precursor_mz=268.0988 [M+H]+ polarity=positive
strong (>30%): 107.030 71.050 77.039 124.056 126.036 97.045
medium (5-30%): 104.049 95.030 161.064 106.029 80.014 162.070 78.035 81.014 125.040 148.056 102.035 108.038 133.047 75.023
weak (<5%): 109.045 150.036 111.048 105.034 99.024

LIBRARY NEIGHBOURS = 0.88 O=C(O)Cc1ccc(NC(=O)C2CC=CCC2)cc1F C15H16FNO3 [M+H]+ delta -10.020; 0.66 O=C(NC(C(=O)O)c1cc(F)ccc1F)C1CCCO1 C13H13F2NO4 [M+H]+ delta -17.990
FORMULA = C13H14FNO4
PRECURSOR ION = C13H15FNO4+
FRAGMENTS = 124.056 C7H7FN+, 107.030 C7H4F+, 104.049 C7H6N+, 97.045 C6H6F+, 71.050 C4H7O+
RDBE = 7
SMILES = O=C(O)Cc1ccc(NC(=O)C2CCCO2)cc1F
NAME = 2-[2-fluoro-4-(oxolane-2-amido)phenyl]acetic acid
INSTRUMENT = Bruker timsTOF Pro 2
COLLISION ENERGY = 60 eV
CCS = 162.8
